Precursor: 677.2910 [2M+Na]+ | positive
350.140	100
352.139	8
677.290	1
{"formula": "C16H25NO4S", "fragments": "350.140 C16H25NNaO4S+", "instrument": "Bruker timsTOF Pro 2", "collision_energy": "stepped 20/40/60 eV", "ccs": "266.2"}
